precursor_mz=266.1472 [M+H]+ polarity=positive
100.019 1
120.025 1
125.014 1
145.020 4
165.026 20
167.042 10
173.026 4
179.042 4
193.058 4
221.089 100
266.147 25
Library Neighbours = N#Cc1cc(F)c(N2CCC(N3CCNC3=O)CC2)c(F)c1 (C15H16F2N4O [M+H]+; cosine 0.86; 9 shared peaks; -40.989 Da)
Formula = C14H17F2N3
Precursor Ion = C14H18F2N3+
Neutral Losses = C2H7N (dimethylamine or ethylamine) to 221.089
Smiles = CN(C)C1CCN(c2c(F)cc(C#N)cc2F)CC1
Instrument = Bruker timsTOF Pro 2
Collision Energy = stepped 20/40/60 eV
